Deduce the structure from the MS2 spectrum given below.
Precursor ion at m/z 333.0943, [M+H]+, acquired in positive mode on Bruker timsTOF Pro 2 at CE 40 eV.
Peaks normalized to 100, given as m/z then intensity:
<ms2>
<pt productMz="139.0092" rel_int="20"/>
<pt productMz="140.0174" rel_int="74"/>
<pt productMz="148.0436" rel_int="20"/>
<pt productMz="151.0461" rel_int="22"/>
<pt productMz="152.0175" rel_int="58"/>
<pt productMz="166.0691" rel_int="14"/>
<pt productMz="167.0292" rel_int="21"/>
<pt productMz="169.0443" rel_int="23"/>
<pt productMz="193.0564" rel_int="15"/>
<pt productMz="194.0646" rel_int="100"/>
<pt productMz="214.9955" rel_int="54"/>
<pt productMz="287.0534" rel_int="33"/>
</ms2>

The [M+H]+ assignment implies a neutral mass of 333.0943 - 1.0073 = 332.0870 Da.
Got 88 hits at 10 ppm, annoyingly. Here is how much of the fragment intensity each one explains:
C12H18FN4O2PS -0.6 ppm, 100%
C11H14F2N6O2S +1.0 ppm, 100%
C13H20N2O4S2 +1.7 ppm, 100%
C10H13FN6O6 -3.1 ppm, 93%
Fragment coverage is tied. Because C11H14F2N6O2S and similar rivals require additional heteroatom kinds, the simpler C13H20N2O4S2 is chosen (+1.7 ppm; RDBE 5).
What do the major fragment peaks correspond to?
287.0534 C11H15N2O3S2+, loss of ethanol (C2H6O)
214.9955 C7H7N2O2S2+, loss of C6H14O2
169.0443 C7H9N2OS+, loss of C6H12O3S
152.0175 C7H6NOS+, loss of C6H15NO3S
151.0461 C8H9NS+, loss of C5H12NO4S
148.0436 C5H10NO2S+, loss of C8H11NO2S
140.0174 C6H6NOS+, loss of C7H15NO3S
139.0092 C6H5NOS+, loss of C7H16NO3S
Here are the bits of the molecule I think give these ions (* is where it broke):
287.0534 *C(=O)c1nc(CCNS(=O)(=O)C2(C)CC2)sc1C
169.0443 *NCCc1nc(C(*)=O)c(C)s1
152.0175 *CCc1nc(C(*)=O)c(C)s1
148.0436 *CNS(=O)(=O)C1(C)CC1
This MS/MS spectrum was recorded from CCOC(=O)c1nc(CCNS(=O)(=O)C2(C)CC2)sc1C, which has the formula C13H20N2O4S2.
